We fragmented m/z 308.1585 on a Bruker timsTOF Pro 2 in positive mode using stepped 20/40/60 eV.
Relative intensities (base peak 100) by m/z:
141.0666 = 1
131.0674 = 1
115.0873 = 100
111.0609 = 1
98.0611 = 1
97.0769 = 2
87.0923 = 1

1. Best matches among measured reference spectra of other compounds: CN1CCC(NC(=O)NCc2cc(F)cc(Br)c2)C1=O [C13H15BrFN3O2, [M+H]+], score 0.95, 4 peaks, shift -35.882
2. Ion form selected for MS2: [M+H]+
3. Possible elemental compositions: C13H20F3N3O2 (+1.5 ppm), C10H21F4N3O3 (-2.2 ppm), C15H21N3O4 (-6.5 ppm); 20 CHNOPSFCl formulas within 10 ppm
4. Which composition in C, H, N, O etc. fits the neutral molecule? C13H20F3N3O2
5. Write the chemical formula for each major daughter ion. 115.0873 C5H11N2O+
6. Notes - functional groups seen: lactam; urea; trifluoromethyl
7. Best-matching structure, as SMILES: CN1CCC(NC(=O)NC2CCCC(C(F)(F)F)C2)C1=O
